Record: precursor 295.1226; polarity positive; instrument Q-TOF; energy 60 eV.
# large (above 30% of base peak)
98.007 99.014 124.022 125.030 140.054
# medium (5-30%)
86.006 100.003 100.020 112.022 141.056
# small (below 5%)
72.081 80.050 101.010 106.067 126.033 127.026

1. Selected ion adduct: [M+H]+
2. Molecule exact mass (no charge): 294.1150
3. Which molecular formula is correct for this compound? C13H18N4O2S
4. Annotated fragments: 140.054 C7H10NS+; 125.030 C6H7NS+; 124.022 C6H6NS+; 112.022 C5H6NS+; 86.006 C3H4NS+
5. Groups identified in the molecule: urea; thiazole
6. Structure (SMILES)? CCC(C)(NC(=O)Nc1c(C)noc1C)c1nccs1
